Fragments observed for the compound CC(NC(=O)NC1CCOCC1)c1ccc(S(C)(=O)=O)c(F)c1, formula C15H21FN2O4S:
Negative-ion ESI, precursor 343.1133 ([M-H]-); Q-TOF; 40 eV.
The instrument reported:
Tall (>30%) at m/z 173.009; 153.000.
Medium (5-30%) at m/z 227.003; 122.042.
CCS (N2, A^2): 183.6
